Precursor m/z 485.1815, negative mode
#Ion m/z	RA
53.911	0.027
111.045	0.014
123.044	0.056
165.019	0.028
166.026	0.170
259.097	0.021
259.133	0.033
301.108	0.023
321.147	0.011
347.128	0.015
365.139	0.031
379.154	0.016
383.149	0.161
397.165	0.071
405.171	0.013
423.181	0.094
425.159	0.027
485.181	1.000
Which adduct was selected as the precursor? [M-H]-
Possible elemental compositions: C18H31F5O9 (-0.1 ppm), C26H30O9 (-0.4 ppm), C23H22N10O3 (+2.3 ppm), C18H35Cl2F3N2O5 (+2.6 ppm), C16H31ClF4N4O6 (+4.0 ppm); 154 CHNOPSFCl formulas within 5 ppm
What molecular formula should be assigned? C26H30O9
Compound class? Lipids and lipid-like molecules > Steroids and steroid derivatives
Biosynthesis-based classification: Terpenoids > Triterpenoids
Please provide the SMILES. c1occc1C1OC(=O)C2OC23C1(C)CCC1C24COC(=O)CC2OC(C)(C)C4C(=O)C(O)C13C
What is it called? Rutaevin
Which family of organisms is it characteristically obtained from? Rutaceae
Instrument: Orbitrap ID-X
Energy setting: NCE 20
